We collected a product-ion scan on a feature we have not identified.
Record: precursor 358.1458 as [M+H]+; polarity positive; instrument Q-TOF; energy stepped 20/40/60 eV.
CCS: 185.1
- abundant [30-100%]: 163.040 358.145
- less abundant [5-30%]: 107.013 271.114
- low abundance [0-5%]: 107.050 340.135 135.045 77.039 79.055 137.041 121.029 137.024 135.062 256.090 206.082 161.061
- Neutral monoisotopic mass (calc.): 357.1376
- Identify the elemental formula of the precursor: C20H21FNO4+
- MS2 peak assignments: 340.135 C20H19FNO3+
- Peak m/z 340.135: C20H19FNO3+
- Can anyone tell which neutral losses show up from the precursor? H2O (water) to 340.135
- What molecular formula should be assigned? C20H20FNO4
- Determine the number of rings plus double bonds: 11
- Present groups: amide, benzene ring, morpholine, aryl fluoride
- Structure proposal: Cc1cc(C2CN(C(=O)c3cccc4c3OCCO4)CCO2)ccc1F
